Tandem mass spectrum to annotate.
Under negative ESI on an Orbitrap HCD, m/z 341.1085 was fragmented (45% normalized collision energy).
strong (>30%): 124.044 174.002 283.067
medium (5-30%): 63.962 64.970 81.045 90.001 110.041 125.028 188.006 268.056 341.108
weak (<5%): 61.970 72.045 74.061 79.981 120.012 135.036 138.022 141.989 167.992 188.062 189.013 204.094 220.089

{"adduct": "[M-H]-", "formula": "C14H19FN4O3S", "smiles": "CC(CO)NS(=O)(=O)c1cc(F)ccc1NCc1ccn(C)n1"}
